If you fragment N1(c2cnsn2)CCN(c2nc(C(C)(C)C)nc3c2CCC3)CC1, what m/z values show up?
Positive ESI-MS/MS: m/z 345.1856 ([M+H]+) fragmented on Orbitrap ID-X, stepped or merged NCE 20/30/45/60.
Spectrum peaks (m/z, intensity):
#mass/charge;abundance;Annotation
191.129;100.0;
345.185;72.0;C17H25N6S+
217.145;10.0;C12H17N4+
112.021;8.9;
70.995;3.6;
165.114;3.0;
149.082;2.6;
181.079;2.5;
